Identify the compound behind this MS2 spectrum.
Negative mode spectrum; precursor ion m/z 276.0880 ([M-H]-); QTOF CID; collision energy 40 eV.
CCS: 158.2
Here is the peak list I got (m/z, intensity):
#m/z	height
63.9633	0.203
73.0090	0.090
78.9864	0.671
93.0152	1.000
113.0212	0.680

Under [M-H]-, neutral M equals 276.0880 + 1.0073 = 277.0953 Da.
Only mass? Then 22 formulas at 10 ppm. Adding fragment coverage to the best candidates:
C10H11F4N5 +0.8 ppm, 67%
C12H17F2NO2S +1.7 ppm, 100%
C11H16FNO6 -3.2 ppm, 41%
C12H12FN5O2 -8.0 ppm, 67%
C12H14F3NO3 +9.7 ppm, 67%
Anyone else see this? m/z 78.9864 fits CH3O2S- from C12H17F2NO2S but nothing from C10H11F4N5.
Best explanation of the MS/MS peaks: C12H17F2NO2S (+1.7 ppm, RDBE 4).
Main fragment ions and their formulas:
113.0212 C6H3F2-, loss of C6H13NO2S
93.0152 C6H2F-, loss of C6H14FNO2S
78.9864 CH3O2S-, loss of C11H13F2N
63.9633 O2S-, loss of C12H16F2N
Fragments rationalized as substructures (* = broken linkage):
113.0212 *c1ccc(F)cc1F
78.9864 *S(C)(=O)=O
We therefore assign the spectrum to CC(C)(C)C(NS(C)(=O)=O)c1ccc(F)cc1F, a compound of formula C12H17F2NO2S.
